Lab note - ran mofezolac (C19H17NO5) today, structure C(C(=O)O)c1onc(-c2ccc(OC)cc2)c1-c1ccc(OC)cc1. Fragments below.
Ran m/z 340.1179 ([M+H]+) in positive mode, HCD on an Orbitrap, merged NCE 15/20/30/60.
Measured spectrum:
mz,intensity,formula
135.0438,14,
208.0757,14,
209.0834,47,
210.0912,11,
224.0705,13,
237.0783,11,C15H11NO2+
238.0860,53,C15H12NO2+
253.1092,47,C16H15NO2+
254.1170,38,C16H16NO2+
280.0965,100,C17H14NO3+
340.1177,27,C19H18NO5+
